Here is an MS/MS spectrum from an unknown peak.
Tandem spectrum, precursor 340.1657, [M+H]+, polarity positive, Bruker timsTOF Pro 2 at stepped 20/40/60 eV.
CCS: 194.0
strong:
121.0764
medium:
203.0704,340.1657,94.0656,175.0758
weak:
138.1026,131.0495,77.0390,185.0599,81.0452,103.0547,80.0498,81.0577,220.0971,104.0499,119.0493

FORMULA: C19H21N3O3
SMILES: O=C(NC1CCc2cn[nH]c2C1)C1CC1c1ccc2c(c1)OCCO2
